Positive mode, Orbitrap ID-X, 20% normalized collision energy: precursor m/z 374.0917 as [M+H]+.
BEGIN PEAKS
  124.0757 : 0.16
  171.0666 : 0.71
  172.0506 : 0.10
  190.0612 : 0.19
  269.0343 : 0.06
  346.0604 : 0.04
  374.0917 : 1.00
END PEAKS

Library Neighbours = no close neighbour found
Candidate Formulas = C16H15N5O4S (-0.1 ppm), C12H21Cl2F4NO3 (+2.6 ppm), C11H18F3N5O2S2 (-2.6 ppm), C17H16F4NO2P (-2.8 ppm), C16H18ClF2N3OS (+4.6 ppm); 71 CHNOPSFCl formulas within 5 ppm
Formula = C16H15N5O4S
Fragments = 346.0604 C14H12N5O4S+; 172.0506 C9H6N3O+; 171.0666 C9H7N4+; 124.0757 C7H10NO+
Smiles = O=C(NS(=O)(=O)c1cccnc1OCC)c1ccc(-n2cnnc2)cc1
